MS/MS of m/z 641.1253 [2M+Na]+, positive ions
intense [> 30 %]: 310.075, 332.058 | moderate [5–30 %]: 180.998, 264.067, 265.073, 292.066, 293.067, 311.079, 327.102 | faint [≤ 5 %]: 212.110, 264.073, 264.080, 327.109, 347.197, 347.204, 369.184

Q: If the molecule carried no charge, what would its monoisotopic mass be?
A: 309.0671
Q: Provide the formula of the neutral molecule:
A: C14H15NO5S
Q: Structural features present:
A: carboxylic acid, sulfonamide, benzene ring, pyrrolidine, furan
Q: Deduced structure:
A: CC1CN(S(=O)(=O)c2cccc3ccoc23)CC1C(=O)O
Q: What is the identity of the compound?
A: rac-(3R,4R)-1-(1-benzofuran-7-sulfonyl)-4-methylpyrrolidine-3-carboxylic acid
Q: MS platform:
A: Bruker timsTOF Pro 2
Q: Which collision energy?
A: stepped 20/40/60 eV
Q: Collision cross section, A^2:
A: 237.2
